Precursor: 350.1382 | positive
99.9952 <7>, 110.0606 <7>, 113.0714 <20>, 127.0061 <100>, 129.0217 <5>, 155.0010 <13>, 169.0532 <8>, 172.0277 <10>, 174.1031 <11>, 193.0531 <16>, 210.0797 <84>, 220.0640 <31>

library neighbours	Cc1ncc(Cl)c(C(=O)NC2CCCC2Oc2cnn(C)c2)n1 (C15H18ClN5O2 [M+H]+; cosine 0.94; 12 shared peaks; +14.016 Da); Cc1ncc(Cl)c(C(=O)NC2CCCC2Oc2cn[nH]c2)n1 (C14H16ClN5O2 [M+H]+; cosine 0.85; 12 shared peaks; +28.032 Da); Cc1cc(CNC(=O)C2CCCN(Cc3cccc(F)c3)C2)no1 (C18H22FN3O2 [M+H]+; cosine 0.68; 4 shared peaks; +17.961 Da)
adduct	[M+H]+
formula	C16H20ClN5O2
fragments	220.0640 C11H11ClN3+; 210.0797 C10H13ClN3+; 127.0061 C5H4ClN2+
smiles	CCn1cc(OC2CCCC2NC(=O)c2nc(C)ncc2Cl)cn1
name	5-chloro-N-[(1S,2R)-2-[(1-ethyl-1H-pyrazol-4-yl)oxy]cyclopentyl]-2-methylpyrimidine-4-carboxamide
instrument	Bruker timsTOF Pro 2
collision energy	40 eV
ccs	181.4
